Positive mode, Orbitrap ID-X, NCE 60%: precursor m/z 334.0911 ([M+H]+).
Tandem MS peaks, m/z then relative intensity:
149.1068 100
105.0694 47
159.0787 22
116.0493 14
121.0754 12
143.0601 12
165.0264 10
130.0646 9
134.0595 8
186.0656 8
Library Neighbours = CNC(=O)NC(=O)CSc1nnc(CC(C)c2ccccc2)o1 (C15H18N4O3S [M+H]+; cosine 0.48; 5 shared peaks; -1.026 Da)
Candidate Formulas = C15H10F3N5O (+0.2 ppm), C7H12ClF4N9 (-0.6 ppm), C17H16FNO3S (+1.0 ppm), C12H11F4N5O2 (-3.2 ppm); 38 CHNOPSFCl formulas within 5 ppm
Formula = C15H10F3N5O
Precursor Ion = C15H11F3N5O+
